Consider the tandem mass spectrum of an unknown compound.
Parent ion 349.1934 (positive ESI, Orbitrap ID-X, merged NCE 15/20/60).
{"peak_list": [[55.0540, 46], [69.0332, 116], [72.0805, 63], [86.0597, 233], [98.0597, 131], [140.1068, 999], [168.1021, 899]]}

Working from [M+H]+: M = 349.1934 - 1.0073 = 348.1861 Da.
Mass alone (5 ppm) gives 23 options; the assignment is C19H25FN2O3, error +3.5 ppm, RDBE 8.
Identify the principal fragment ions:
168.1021 C9H14NO2+, loss of C10H12FNO
140.1068 C8H14NO+, loss of C11H12FNO2
98.0597 C5H8NO+, loss of C14H18FNO2
86.0597 C4H8NO+, loss of C15H18FNO2
72.0805 C4H10N+, loss of C15H16FNO3; valine immonium
69.0332 C4H5O+, loss of C15H21FN2O2
55.0540 C4H7+, loss of C15H19FN2O3
Here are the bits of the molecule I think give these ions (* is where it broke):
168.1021 *C(=O)C(C(C)C)N1CCCC1=O
140.1068 *C(C(C)C)N1CCCC1=O
98.0597 *C(*)N1CCCC1=O
86.0597 *N1CCCC1=O
Our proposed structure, CC(C)C(C(=O)N1CCOC(c2cccc(F)c2)C1)N1CCCC1=O, matches the formula C19H25FN2O3.
